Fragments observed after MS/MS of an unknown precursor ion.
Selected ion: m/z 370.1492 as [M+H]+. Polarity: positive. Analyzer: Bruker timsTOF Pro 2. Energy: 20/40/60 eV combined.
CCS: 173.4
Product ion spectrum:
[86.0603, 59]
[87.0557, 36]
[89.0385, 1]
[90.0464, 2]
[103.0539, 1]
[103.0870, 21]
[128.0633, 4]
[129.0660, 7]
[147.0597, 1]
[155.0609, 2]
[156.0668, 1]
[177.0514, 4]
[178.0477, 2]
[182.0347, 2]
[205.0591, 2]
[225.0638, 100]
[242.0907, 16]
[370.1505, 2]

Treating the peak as [M+H]+ leaves a neutral of 370.1492 - 1.0073 = 369.1419 Da.
Elemental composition C16H18F3N5O2 (+1.8 ppm, RDBE 9), picked from 79 formulas within 10 ppm.
Proposed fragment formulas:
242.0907 C11H11F3N3+, loss of C5H8N2O2
225.0638 C11H8F3N2+, loss of C5H11N3O2
103.0870 C4H11N2O+, loss of C12H8F3N3O
87.0557 C3H7N2O+, loss of C13H12F3N3O
86.0603 C4H8NO+, loss of C12H11F3N4O
Q: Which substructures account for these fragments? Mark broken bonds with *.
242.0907 *NCc1ccc(-n2ccc(C(F)(F)F)n2)cc1
225.0638 *Cc1ccc(-n2ccc(C(F)(F)F)n2)cc1
103.0870 *NCCNC(C)=O
86.0603 *CCNC(C)=O
These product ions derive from c1cc(C(F)(F)F)nn1-c1ccc(CNC(=O)NCCNC(C)=O)cc1, molecular formula C16H18F3N5O2.
